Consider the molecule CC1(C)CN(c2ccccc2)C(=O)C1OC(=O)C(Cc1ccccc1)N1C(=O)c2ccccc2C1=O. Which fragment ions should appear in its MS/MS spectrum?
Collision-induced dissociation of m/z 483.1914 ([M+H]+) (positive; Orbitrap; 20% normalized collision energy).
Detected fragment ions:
tall (over 30%): 250.0857 [C16H12NO2+]
medium (5 to 30%): 206.1171 [C12H16NO2+], 278.0810 [C17H12NO3+], 188.1066 [C12H14NO+]
short (up to 5%): 483.1905 [C29H27N2O5+]
